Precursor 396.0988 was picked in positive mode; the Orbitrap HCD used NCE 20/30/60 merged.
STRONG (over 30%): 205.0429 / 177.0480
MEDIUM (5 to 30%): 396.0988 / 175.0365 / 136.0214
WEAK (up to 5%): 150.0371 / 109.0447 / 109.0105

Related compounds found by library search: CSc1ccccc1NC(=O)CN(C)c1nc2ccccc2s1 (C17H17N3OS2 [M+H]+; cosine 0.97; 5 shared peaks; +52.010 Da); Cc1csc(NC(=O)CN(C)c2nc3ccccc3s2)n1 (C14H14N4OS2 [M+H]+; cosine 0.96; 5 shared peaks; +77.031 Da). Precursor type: [M+H]+. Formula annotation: C18H16F3N3O2S. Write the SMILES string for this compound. CN(CC(=O)NCc1ccc(OC(F)(F)F)cc1)c1nc2ccccc2s1.
